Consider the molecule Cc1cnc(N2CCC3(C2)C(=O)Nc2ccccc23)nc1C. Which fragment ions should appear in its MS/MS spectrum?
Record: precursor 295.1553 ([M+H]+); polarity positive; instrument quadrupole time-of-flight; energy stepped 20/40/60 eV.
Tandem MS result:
s (above 30% of base peak):
136.0874 [C7H10N3+] / 295.1561 [C17H19N4O+]
m (5-30%):
107.0610 [C6H7N2+] / 115.0547 [C9H7+] / 117.0578 [C8H7N+] / 132.0449 [C8H6NO+] / 132.0812 [C9H10N+] / 142.0656 [C10H8N+] / 144.0810 [C10H10N+] / 160.0762 [C10H10NO+] / 172.0762 [C11H10NO+]
